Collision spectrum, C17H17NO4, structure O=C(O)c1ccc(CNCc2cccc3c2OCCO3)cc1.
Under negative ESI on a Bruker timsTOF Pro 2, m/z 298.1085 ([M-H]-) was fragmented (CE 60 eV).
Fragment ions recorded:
major (over 30%): m/z 122.038 [C7H6O2-], 123.046 [C7H7O2-], 121.029 [C7H5O2-]
moderate (5 to 30%): m/z 109.030 [C6H5O2-], 108.021 [C6H4O2-], 93.034 [C6H5O-], 134.025 [C7H4NO2-], 119.050 [C8H7O-], 120.048
minor (up to 5%): m/z 136.040 [C7H6NO2-], 77.040 [C6H5-], 92.026 [C6H4O-], 95.050 [C6H7O-]
Collision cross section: 171.3
